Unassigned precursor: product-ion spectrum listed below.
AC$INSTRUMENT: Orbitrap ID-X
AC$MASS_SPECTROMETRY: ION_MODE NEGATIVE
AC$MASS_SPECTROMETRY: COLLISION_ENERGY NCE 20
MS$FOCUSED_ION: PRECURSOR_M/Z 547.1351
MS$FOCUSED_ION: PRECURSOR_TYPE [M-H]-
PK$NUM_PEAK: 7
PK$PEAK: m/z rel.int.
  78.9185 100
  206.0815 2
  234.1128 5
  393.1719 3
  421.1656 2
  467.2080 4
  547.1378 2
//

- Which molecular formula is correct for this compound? C28H29BrN4O3
- Which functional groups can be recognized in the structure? ester, ketone, aniline nitrogen, benzene ring, pyridine
- What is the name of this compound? Zaurategrast ethyl ester
- What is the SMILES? C(C)OC(=O)C(Cc1ccc(Nc2nccc3ccncc23)cc1)NC1=C(Br)C(=O)C12CCCCC2
